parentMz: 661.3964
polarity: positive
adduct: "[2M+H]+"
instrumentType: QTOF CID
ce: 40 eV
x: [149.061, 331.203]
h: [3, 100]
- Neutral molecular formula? C19H26N2O3
- Give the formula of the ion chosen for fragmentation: C38H53N4O6+
- Note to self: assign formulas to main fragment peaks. 331.203 C19H27N2O3+; 149.061 C9H9O2+
- Compute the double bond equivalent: 8
- Elucidated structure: CCOc1cccc(C(=O)N2CC3(CCNCC3)C3COCC32)c1
- Any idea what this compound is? rac-(3aR,6aS)-1-(3-ethoxybenzoyl)-hexahydrospiro[furo[3,4-b]pyrrole-3,4'-piperidine]
